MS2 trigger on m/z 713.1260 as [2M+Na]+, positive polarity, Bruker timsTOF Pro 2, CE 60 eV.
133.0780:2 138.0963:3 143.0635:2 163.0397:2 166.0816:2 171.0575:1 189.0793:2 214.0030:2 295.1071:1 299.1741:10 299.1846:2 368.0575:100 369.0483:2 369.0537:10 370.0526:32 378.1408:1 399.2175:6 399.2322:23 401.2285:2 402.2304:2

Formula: C17H13ClFN3O2
Rdbe: 12
Smiles: O=C(CNC(=O)c1c(F)cccc1Cl)Nc1cccc2[nH]ccc12
